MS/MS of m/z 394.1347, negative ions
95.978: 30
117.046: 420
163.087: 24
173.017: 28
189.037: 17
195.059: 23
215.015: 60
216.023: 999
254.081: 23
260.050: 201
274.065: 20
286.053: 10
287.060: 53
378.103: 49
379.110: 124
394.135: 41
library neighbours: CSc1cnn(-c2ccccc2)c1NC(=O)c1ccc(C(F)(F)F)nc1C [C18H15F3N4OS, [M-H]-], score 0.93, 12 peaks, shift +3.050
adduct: [M-H]-
formula: C20H21N5O2S
precursor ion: C20H20N5O2S-
smiles: CSc1cnn(-c2ccccc2)c1NC(=O)c1ccc(C(=O)N(C)C)nc1C
name: N2,N2,6-trimethyl-N5-[4-(methylsulfanyl)-1-phenyl-1H-pyrazol-5-yl]pyridine-2,5-dicarboxamide
instrument: Bruker timsTOF Pro 2
collision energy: 40 eV
ccs: 199.8
